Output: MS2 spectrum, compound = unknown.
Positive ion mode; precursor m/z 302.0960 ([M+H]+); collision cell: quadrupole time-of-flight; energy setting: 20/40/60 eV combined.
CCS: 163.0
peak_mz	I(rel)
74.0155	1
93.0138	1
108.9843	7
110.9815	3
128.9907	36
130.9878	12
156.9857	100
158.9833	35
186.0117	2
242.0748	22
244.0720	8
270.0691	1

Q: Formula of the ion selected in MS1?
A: C14H18ClFNO3+
Q: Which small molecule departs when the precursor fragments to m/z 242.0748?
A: C2H4O2
Q: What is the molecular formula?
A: C14H17ClFNO3
Q: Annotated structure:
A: COC(=O)C(CC(C)C)NC(=O)c1ccc(F)cc1Cl
